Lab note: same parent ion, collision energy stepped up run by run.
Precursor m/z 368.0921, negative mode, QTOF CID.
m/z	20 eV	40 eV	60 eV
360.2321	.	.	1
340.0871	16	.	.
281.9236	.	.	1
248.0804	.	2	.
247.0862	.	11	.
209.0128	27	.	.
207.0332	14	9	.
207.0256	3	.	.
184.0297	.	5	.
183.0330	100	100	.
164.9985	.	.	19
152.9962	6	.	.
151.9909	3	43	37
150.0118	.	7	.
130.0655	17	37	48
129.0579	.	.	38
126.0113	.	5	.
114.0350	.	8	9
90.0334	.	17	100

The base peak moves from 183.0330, C8H8ClN2O-, at the lowest energy to 90.0334, C6H4N-, at the highest.
Question: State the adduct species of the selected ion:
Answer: [M-H]-
Question: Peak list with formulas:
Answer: 209.0128 C9H6ClN2O2-; 183.0330 C8H8ClN2O-; 151.9909 C7H3ClNO-; 90.0334 C6H4N-
Question: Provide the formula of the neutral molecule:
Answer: C18H16ClN5O2
Question: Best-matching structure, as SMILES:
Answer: c1c(C(=O)NC)ccc(Cl)c1NC(=O)c1cn(-c2cccc(C)c2)nn1
